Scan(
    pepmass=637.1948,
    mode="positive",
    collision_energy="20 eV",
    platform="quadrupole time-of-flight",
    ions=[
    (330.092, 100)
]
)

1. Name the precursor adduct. [2M+Na]+
2. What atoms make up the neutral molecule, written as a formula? C16H15F2NO3
3. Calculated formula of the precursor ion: C32H30F4N2NaO6+
4. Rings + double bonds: 9
